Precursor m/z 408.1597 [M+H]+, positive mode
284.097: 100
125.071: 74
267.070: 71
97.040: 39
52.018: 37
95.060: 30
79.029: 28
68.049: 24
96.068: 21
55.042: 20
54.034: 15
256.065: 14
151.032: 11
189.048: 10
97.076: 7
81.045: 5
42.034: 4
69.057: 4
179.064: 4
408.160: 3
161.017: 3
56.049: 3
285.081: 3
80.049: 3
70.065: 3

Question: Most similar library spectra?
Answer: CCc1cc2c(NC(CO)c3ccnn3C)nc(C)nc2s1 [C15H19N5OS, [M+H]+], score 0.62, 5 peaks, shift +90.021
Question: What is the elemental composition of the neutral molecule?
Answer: C20H21N7OS
Question: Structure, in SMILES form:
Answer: n1c(-c2cnccn2)nc2sc3c(c2c1NC(CO)c1cnn(C)c1)CCCC3
Question: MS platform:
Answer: Orbitrap ID-X, MSn scans merged into one pseudo-MS2
Question: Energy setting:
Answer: NCE 20/30/40/60 merged
